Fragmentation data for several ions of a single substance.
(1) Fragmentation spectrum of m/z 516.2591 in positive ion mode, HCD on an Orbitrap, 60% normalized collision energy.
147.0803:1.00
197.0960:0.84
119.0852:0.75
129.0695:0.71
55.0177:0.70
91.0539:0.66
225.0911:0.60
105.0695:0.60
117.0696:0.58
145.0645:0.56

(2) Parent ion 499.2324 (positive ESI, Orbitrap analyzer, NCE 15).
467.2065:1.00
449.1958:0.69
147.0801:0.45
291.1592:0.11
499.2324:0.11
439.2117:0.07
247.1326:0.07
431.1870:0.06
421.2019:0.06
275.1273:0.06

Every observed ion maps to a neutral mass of 498.2253 from 516.2591 as [M+NH4]+; 498.2251 from 499.2324 as [M+H]+.
Formula: C28H34O8. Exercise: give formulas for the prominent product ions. from the [M+NH4]+ precursor, 197.0960 C14H13O+; 147.0803 C10H11O+; 129.0695 C10H9+; 119.0852 C9H11+; 55.0177 C3H3O+. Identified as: Deacetylnimbin. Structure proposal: COC(=O)CC1C2(C)C3=C(C)C(c4ccoc4)CC3OC2C(O)C2C(C)(C(=O)OC)C=CC(=O)C21C.
